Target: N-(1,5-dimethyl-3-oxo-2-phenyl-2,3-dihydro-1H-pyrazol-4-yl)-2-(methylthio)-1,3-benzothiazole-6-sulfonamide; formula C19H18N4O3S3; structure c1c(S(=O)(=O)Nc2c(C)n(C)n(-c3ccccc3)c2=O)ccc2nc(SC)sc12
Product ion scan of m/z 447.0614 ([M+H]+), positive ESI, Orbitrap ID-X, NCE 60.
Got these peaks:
<pre>
83.0600, 999
84.0679, 496
56.0492, 259
57.0570, 184
42.0337, 169
202.0976, 135
</pre>
